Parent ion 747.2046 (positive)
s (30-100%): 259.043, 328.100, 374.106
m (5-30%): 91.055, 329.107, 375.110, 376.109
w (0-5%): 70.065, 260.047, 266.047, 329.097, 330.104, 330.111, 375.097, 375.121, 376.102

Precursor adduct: [2M+H]+. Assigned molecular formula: C19H19NO5S. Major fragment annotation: 374.106 C19H20NO5S+; 328.100 C18H18NO3S+; 259.043 C14H11O3S+. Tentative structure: c1(C(=O)N2CCCC2C(=O)O)ccc(S(=O)(=O)Cc2ccccc2)cc1. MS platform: Bruker timsTOF Pro 2. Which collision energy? 40 eV. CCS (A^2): 263.7.
